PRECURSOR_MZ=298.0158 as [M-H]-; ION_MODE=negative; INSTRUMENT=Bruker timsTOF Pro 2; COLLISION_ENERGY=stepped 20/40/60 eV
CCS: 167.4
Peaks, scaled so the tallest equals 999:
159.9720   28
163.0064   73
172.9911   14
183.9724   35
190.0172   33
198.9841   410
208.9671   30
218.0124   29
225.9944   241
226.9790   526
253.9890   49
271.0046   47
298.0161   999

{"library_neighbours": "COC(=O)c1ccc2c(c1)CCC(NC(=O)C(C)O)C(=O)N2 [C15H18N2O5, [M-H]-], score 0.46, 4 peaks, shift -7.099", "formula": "C12H11Cl2N3O2", "smiles": "CC(O)C(=O)Nc1cnn(-c2ccc(Cl)cc2Cl)c1"}
